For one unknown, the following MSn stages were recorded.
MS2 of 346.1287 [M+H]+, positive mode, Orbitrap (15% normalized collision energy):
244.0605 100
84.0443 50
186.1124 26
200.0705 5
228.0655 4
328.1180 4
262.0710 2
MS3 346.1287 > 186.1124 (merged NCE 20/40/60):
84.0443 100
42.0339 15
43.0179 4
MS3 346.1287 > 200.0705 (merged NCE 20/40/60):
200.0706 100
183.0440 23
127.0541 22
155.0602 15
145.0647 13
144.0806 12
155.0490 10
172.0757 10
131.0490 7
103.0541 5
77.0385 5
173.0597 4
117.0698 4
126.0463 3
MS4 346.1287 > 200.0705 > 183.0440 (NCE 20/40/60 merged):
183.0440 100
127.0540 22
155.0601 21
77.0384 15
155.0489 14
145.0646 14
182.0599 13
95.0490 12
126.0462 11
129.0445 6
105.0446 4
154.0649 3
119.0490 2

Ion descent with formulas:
C18H20NO6+ -(C9H4O3)-> C9H16NO3+
C18H20NO6+ -(C6H10O4)-> C12H10NO2+ -(H3N)-> C12H7O2+
formula: C18H19NO6
smiles: CC1=C(C(=O)OCC2CCCO2)C2(O)C(=O)c3ccccc3C2(O)N1
